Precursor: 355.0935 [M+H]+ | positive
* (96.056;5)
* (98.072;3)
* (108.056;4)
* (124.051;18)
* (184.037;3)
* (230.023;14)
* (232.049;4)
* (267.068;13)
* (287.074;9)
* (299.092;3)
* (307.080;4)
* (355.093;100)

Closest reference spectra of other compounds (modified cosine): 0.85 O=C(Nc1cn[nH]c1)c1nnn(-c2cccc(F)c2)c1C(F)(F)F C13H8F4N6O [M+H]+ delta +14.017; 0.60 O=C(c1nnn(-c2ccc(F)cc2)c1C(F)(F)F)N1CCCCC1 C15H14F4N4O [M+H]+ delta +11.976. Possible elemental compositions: C16H19FN2O2S2 (-2.8 ppm), C14H10F4N6O (+2.8 ppm), C13H21Cl2FN4S (+4.0 ppm); 123 CHNOPSFCl formulas within 10 ppm. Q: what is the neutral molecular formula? C14H10F4N6O. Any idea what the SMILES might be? Cn1cc(NC(=O)c2nnn(-c3ccc(F)cc3)c2C(F)(F)F)cn1. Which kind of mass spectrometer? Bruker timsTOF Pro 2. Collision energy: 20 eV. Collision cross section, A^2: 183.0.
